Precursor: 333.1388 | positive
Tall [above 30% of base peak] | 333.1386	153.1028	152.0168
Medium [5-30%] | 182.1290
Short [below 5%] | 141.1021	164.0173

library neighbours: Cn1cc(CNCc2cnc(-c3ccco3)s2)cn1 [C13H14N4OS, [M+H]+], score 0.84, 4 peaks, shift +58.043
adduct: [M+H]+
neutral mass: 332.1307
candidate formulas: C16H20N4O2S (+2.5 ppm), C11H26FN2O4PS (-5.9 ppm), C15H19F3N2O3 (-9.8 ppm); 66 CHNOPSFCl formulas within 10 ppm
formula: C16H20N4O2S
fragments: 182.1290 C9H16N3O+, 153.1028 C8H13N2O+, 152.0168 C7H6NOS+
groups: methoxy, secondary amine, furan, pyrazole, thiazole
smiles: o1cccc1-c1ncc(CNCc2c(CC)nn(C)c2OC)s1
instrument: Bruker timsTOF Pro 2
collision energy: 20 eV
ccs: 169.1
